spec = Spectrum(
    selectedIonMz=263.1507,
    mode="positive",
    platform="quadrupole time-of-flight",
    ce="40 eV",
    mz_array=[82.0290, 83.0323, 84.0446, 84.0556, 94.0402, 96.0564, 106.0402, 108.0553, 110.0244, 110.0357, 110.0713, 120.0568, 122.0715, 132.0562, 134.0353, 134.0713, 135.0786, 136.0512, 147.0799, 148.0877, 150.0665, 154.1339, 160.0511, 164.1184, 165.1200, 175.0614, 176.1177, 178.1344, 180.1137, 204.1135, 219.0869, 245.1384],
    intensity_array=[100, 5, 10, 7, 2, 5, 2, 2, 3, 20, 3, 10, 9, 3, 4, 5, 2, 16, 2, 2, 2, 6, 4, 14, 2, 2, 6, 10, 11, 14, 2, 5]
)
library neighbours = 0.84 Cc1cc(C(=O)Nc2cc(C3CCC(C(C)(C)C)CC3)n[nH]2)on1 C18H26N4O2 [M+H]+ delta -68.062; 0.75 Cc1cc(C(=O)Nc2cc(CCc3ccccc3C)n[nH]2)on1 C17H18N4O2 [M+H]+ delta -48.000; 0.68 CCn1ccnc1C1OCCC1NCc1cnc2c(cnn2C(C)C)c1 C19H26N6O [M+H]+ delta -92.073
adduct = [M+H]+
neutral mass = 262.1430
formula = C13H18N4O2
fragments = 180.1137 C9H14N3O+, 164.1184 C9H14N3+, 110.0357 C4H4N3O+, 84.0446 C4H6NO+, 82.0290 C4H4NO+
smiles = CCC(CC)c1cc(NC(=O)c2cc(C)no2)[nH]n1
